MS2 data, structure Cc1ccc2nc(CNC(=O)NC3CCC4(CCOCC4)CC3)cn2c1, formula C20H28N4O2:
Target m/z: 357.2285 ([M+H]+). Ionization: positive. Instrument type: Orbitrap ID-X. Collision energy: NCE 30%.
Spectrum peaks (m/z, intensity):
145.0758	59	C9H9N2+
162.1024	100	C9H12N3+
188.0818	28	C10H10N3O+
